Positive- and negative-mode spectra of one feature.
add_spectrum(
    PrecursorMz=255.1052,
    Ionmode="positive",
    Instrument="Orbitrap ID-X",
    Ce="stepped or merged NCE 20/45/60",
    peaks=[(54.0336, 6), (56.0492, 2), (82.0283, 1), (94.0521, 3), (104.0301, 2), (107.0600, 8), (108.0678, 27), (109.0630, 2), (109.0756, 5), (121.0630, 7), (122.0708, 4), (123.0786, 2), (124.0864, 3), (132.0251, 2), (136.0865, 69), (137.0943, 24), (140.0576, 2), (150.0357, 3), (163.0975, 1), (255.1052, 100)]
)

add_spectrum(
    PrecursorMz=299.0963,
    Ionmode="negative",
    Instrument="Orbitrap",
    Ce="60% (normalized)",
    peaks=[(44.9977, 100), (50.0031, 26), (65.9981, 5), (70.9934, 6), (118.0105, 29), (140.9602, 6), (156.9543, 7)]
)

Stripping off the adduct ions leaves 254.0979 from 255.1052 as [M+H]+, 254.0981 from 299.0963 as [M+HCOO]-.
Q: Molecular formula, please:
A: C11H12F2N4O
Q: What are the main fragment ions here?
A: from the [M+HCOO]- precursor, 118.0105 C4H2F2NO-; 65.9981 C3NO-; 50.0031 C3N-
Q: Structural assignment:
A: c1(C(F)F)cc(CNc2cc(CC)ncn2)no1
